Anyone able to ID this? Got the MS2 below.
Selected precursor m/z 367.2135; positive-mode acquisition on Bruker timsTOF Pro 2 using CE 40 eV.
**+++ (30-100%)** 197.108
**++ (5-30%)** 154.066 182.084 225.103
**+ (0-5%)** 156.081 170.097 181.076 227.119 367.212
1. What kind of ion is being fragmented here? [M+H]+
2. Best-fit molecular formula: C21H26N4O2
3. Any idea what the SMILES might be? CN(C)c1ccc(-c2cncc(C(=O)N3CCCC(CC(N)=O)C3)c2)cc1
